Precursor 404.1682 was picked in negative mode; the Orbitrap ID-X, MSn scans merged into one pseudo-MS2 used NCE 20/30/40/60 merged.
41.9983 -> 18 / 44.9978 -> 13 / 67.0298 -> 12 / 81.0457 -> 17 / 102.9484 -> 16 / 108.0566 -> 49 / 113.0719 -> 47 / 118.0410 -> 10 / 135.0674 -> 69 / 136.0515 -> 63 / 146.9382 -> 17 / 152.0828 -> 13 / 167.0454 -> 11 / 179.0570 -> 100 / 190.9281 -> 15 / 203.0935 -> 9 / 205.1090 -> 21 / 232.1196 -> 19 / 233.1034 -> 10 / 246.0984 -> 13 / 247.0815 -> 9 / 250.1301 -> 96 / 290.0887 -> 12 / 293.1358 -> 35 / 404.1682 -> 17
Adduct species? [M-H]-. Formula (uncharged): C17H23N7O5. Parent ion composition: C17H22N7O5-. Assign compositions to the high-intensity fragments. 250.1301 C11H16N5O2-, 179.0570 C7H7N4O2-, 136.0515 C6H6N3O-, 135.0674 C6H7N4-, 108.0566 C5H6N3-. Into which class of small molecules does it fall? Carboxylic acids and derivatives / Amino acids, peptides, and analogues. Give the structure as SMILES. CN1C(=O)CC(C(=O)NC(Cc2cnc[nH]2)C(=O)N2CCCC2C(N)=O)NC1=O. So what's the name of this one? Taltirelin.
